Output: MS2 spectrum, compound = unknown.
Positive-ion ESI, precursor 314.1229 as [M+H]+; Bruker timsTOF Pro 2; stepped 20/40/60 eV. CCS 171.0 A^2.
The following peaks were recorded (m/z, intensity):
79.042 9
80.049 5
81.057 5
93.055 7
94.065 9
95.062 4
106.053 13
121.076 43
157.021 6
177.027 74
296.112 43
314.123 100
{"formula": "C13H14F3N5O", "smiles": "CN(C)c1ccc(NC(=O)c2cnn(CC(F)(F)F)c2)nc1"}
